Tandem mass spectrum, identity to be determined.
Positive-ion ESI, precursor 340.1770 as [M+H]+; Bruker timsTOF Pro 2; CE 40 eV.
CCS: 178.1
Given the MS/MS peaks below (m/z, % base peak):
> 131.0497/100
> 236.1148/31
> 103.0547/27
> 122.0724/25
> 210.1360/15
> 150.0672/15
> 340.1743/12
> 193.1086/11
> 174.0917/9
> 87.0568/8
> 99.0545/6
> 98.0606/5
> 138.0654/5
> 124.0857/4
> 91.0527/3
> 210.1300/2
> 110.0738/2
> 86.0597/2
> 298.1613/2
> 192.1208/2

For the [M+H]+ case the neutral comes to 340.1770 - 1.0073 = 339.1697 Da.
The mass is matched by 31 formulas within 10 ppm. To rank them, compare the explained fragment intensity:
C18H21N5O2 +0.6 ppm, 99%
C15H22FN5O3 -2.8 ppm, 99%
C16H26N3O3P -4.3 ppm, 99%
C17H26ClN3O2 -4.8 ppm, 99%
Tie-break: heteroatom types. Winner C18H21N5O2 (+0.6 ppm, RDBE 11); runner-up C15H22FN5O3 needs more element kinds.
Candidate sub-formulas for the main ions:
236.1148 C10H14N5O2+, loss of C8H8
210.1360 C9H16N5O+, loss of C9H6O
193.1086 C9H13N4O+, loss of C9H9NO
150.0672 C7H8N3O+, loss of C11H14N2O
131.0497 C9H7O+, loss of C9H15N5O
122.0724 C6H8N3+, loss of C12H14N2O2
103.0547 C8H7+, loss of C10H15N5O2
The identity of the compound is O=C1CC(c2ccccc2)N(C(=O)C2CCc3nncn3C2)CCN1, formula C18H21N5O2.
